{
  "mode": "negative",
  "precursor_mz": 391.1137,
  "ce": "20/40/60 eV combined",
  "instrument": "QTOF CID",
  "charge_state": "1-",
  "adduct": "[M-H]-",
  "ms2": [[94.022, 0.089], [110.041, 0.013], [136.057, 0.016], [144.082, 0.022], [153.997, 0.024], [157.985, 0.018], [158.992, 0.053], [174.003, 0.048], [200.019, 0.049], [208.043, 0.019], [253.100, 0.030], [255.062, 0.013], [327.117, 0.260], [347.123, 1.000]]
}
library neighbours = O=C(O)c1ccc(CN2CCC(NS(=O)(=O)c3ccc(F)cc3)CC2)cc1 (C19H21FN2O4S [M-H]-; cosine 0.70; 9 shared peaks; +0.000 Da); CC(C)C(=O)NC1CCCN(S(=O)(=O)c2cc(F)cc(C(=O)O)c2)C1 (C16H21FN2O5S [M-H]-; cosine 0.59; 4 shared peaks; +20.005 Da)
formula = C19H21FN2O4S
neutral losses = CO2 (carbon dioxide) to 347.123
groups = carboxylic acid, tertiary amine, sulfonamide, benzene ring, piperidine, aryl fluoride
smiles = O=S(=O)(NC1CCN(Cc2ccccc2)CC1)c1ccc(C(=O)O)c(F)c1
